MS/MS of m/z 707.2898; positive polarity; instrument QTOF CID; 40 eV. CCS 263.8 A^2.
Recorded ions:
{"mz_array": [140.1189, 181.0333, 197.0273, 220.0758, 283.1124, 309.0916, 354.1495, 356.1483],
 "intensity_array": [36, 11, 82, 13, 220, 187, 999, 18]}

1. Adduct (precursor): [2M+H]+
2. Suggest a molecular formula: C16H23N3O4S
3. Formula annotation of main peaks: 140.1189 C7H14N3+
4. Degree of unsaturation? 7
5. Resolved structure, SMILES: CCNC(=O)N1CCC(NS(=O)(=O)c2ccc3c(c2)CCCO3)C1
